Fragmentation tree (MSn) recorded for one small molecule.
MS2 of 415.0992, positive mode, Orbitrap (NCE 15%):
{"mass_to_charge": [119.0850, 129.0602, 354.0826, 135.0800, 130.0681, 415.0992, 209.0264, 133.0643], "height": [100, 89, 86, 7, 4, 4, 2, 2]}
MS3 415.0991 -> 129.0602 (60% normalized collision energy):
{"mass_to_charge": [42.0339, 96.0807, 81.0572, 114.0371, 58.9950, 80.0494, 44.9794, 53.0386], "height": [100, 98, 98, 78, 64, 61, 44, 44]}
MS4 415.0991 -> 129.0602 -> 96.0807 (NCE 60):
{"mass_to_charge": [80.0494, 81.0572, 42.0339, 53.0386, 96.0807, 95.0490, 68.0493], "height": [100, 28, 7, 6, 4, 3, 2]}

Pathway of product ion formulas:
C17H23N2O6S2+ -(C11H12NO6S)-> C6H11NS+ -(HS)-> C6H10N+
ADDUCT	[M+H]+
FORMULA	C17H22N2O6S2
NAME	Apratastat
SMILES	c1(OCC#CCO)ccc(S(=O)(=O)N2CCSC(C)(C)C2C(=O)NO)cc1
